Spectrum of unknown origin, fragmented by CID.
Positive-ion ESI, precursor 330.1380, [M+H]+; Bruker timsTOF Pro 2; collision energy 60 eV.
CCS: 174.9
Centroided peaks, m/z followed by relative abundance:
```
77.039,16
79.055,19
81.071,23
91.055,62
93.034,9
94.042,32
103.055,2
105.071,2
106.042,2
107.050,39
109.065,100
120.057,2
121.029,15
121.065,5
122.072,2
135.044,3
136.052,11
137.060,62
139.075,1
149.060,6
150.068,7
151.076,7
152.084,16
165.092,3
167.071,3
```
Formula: C15H23NO5S
Rdbe: 5
Groups: amide, methoxy, benzene ring
Smiles: CCN(CC)C(=O)CS(=O)(=O)c1cc(OC)c(OC)cc1C
Name: 2-(4,5-dimethoxy-2-methylbenzenesulfonyl)-N,N-diethylacetamide
